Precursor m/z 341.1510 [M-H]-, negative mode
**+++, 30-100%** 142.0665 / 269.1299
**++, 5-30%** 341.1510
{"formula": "C19H22N2O4", "fragments": "269.1299 C16H17N2O2-, 142.0665 C10H8N-", "groups": "carboxylic acid; amide; benzene ring; pyridine", "smiles": "c1ccc2c(C(=O)N(CCC(=O)O)C3CCOCC3)cc(C)nc2c1", "name": "3-[1-(2-methylquinolin-4-yl)-N-(oxan-4-yl)formamido]propanoic acid", "instrument": "Bruker timsTOF Pro 2", "collision_energy": "stepped 20/40/60 eV", "ccs": "185.9"}
